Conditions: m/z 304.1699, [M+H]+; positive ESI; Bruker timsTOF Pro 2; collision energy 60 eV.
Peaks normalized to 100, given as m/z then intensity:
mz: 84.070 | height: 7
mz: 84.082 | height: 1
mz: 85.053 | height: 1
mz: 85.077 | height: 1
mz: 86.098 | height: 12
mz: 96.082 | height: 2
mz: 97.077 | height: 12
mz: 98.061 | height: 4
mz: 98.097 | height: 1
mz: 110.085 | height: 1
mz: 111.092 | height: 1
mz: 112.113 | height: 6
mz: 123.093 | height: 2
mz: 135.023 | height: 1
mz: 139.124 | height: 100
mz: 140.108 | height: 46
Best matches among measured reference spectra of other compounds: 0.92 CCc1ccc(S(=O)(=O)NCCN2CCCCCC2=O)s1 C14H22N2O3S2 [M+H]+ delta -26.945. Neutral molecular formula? C13H25N3O3S. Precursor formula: C13H26N3O3S+. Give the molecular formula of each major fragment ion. 140.108 C8H14NO+; 139.124 C8H15N2+; 112.113 C7H14N+; 98.061 C5H8NO+; 97.077 C5H9N2+; 86.098 C5H12N+; 84.070 C4H8N2+. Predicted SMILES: O=C1CCCCCN1CCNS(=O)(=O)N1CCCCC1.
